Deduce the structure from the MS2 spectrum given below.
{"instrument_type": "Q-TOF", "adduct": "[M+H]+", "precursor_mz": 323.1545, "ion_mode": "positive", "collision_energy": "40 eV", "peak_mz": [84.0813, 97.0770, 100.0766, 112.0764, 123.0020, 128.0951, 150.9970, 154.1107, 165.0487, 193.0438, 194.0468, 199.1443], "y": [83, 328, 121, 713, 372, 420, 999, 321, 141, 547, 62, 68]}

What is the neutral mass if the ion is [M+H]+? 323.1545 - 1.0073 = 322.1472 Da.
How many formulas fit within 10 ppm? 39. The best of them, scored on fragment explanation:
C15H22N4O2S +2.7 ppm, 99%
C14H24ClFN2O3 +4.0 ppm, 91%
C13H24FN2O4P +4.5 ppm, 67%
C11H22N4O7 -5.0 ppm, 49%
C12H18N8O3 -9.2 ppm, 53%
Assigned: C15H22N4O2S; ppm error +2.7; rings + double bonds 7.
Proposed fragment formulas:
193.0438 C9H9N2OS+, loss of C6H14N2O
150.9970 C6H3N2OS+, loss of C9H20N2O
128.0951 C6H12N2O+, loss of C9H11N2OS
123.0020 C5H3N2S+, loss of C10H20N2O2
112.0764 C6H10NO+, loss of C9H13N3OS
Matched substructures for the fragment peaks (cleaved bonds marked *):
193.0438 *CCCc1nc(-c2cccs2)no1
150.9970 *c1nc(-c2cccs2)no1
128.0951 *N1CCN(CCO)CC1
112.0764 *CCN(CC*)CCO
Hence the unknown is OCCN1CCN(CCCc2nc(-c3cccs3)no2)CC1, corresponding to C15H22N4O2S.
